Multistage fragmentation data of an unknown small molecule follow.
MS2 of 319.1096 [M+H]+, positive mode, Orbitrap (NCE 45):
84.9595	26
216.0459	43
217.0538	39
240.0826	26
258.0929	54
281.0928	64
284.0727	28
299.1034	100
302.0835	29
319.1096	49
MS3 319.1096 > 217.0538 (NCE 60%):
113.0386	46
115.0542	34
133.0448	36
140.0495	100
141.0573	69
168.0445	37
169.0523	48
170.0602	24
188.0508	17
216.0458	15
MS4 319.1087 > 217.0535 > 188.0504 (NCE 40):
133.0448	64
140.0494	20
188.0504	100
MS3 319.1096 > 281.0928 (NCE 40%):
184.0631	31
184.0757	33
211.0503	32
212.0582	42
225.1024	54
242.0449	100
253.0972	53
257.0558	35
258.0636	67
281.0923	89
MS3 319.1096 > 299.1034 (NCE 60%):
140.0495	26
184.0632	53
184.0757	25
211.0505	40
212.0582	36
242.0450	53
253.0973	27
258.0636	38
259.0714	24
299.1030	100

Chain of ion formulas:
C16H16FN2O4+ -(C4H8NO2)-> C12H8FNO2+ -(CHO)-> C11H7FNO+
C16H16FN2O4+ -(FH)-> C16H15N2O4+
formula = C16H15FN2O4
class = Organoheterocyclic compounds > Quinolines and derivatives > Quinoline carboxylic acids
smiles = CC1COc2c(C3(N)CC3)c(F)cc3c(=O)c(C(=O)O)cn1c23
name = Pazufloxacin
